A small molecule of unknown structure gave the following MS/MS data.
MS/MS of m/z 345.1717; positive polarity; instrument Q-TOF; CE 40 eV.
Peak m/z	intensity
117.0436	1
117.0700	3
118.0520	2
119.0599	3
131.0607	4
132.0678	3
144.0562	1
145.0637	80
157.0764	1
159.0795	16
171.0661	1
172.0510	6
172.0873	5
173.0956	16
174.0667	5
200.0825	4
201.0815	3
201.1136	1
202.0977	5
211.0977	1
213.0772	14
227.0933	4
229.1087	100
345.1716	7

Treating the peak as [M+H]+ leaves a neutral of 345.1717 - 1.0073 = 344.1644 Da.
The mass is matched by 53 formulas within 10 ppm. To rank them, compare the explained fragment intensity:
C18H21FN4O2 -1.3 ppm, 97%
C21H20N4O +2.1 ppm, 97%
C13H22ClFN8 +1.2 ppm, 95%
C9H23F2N8O2P -1.6 ppm, 95%
C11H18F2N10O +3.2 ppm, 95%
Tie-break: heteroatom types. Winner C21H20N4O (+2.1 ppm, RDBE 14); runner-up C18H21FN4O2 needs more element kinds.
Breaking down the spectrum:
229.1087 C12H13N4O+, loss of C9H8
213.0772 C11H9N4O+, loss of C10H12
174.0667 C9H8N3O+, loss of C12H13N
172.0510 C9H6N3O+, loss of C12H15N
145.0637 C10H9O+, loss of C11H12N4
Observed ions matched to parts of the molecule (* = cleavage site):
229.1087 *N(C(=O)c1ccc(-n2cncn2)cc1)C1CC1
174.0667 *C(=O)c1ccc(-n2cncn2)cc1
172.0510 *C(=O)c1ccc(-n2cncn2)cc1
Note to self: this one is O=C(c1ccc(-n2cncn2)cc1)N(C1CC1)C1CCc2ccccc21, C21H20N4O.
